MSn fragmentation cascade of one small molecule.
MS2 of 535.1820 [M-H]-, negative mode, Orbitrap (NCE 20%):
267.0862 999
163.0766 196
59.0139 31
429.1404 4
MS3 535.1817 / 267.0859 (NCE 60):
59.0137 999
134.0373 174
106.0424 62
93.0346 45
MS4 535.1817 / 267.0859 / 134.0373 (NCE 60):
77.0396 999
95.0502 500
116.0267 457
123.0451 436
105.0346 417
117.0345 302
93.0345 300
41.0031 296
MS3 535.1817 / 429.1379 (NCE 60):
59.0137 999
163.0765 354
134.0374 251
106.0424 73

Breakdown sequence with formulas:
C26H31O12-, minus C13H16O6 gives C13H15O6-, minus C5H9O4 gives C8H6O2-
C26H31O12-, minus C7H6O gives C19H25O11-
FORMULA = C26H32O12
CLASS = Organic oxygen compounds > Organooxygen compounds > Carbohydrates and carbohydrate conjugates
SMILES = CC(=O)OC(C)C(O)(Cc1ccc(O)cc1)C(=O)OCc1ccc(OC2OC(CO)C(O)C(O)C2O)cc1
